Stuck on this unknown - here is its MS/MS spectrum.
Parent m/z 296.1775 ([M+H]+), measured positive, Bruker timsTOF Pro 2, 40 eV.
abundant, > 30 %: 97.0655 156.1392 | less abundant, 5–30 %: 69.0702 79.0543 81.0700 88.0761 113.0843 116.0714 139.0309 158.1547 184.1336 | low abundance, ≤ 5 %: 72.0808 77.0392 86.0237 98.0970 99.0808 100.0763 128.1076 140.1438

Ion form [M+H]+; neutral M computed as 296.1775 - 1.0073 = 295.1702.
Formula: C15H22FN3O2, +2.1 ppm, RDBE 6 (one of 13 candidates at 10 ppm).
Given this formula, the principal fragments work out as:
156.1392 C9H18NO+, loss of C6H5FN2O
139.0309 C6H4FN2O+, loss of C9H19NO
97.0655 C6H9O+, loss of C9H14FN3O
88.0761 C4H10NO+, loss of C11H13FN2O
79.0543 C6H7+, loss of C9H16FN3O2
Formula C15H22FN3O2 - structure CCCN(CC1CCCCO1)C(=O)Nc1ccncc1F.
Note: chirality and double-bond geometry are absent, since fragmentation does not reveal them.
